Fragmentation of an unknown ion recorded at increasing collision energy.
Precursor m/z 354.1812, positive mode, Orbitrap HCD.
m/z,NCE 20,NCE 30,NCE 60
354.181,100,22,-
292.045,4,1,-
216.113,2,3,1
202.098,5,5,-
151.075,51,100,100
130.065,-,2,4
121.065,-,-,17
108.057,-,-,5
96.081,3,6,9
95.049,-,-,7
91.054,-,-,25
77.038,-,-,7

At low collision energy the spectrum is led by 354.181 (C20H24N3O3+); at high energy, 151.075 (C9H11O2+) takes over.
1. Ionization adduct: [M+H]+
2. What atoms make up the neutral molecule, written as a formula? C20H23N3O3
3. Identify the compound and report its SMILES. COc1cc(CN2CCN(c3nc4ccccc4o3)CC2)cc(OC)c1
4. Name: 2-{4-[(3,5-dimethoxyphenyl)methyl]piperazin-1-yl}-1,3-benzoxazole
